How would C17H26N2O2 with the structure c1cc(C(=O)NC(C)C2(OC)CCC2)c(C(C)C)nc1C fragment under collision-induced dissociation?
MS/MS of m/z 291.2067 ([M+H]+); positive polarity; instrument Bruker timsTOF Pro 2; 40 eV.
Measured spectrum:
m/z & RelativeIntensity \\
162.092 & 100 \\
144.082 & 25 \\
134.097 & 16 \\
179.119 & 13 \\
120.082 & 5 \\
263.176 & 4 \\
291.208 & 3 \\
CCS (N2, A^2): 176.7
